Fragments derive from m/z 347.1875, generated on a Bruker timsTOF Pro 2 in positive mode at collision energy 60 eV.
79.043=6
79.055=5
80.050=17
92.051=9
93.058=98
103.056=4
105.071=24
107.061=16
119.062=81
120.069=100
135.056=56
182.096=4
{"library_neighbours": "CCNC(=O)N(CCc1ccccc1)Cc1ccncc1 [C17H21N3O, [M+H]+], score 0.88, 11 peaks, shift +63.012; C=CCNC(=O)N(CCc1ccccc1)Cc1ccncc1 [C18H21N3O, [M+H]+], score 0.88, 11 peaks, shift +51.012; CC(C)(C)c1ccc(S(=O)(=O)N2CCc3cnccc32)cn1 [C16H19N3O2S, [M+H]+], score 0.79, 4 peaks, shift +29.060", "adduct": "[M+H]+", "candidate_formulas": "C14H28F2O7 (-0.2 ppm), C18H23FN4O2 (-0.8 ppm), C21H22N4O (+2.5 ppm); 43 CHNOPSFCl formulas within 10 ppm", "formula": "C21H22N4O", "smiles": "O=C(NCc1ccncc1)N(CCc1ccccc1)Cc1ccncc1"}
